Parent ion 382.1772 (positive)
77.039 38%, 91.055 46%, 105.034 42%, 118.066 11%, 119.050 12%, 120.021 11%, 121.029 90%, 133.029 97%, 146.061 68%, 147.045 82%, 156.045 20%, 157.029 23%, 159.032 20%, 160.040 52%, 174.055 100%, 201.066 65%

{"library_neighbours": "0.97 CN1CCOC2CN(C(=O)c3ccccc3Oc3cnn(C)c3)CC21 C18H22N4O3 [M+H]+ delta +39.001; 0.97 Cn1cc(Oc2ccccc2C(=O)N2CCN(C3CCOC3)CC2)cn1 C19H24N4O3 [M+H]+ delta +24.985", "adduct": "[M+H]+", "formula": "C21H23N3O4", "precursor_ion": "C21H24N3O4+", "smiles": "COc1ccc(OC(C)CNC(=O)c2ccccc2Oc2cnn(C)c2)cc1", "instrument": "Bruker timsTOF Pro 2", "collision_energy": "60 eV", "ccs": "200.8"}
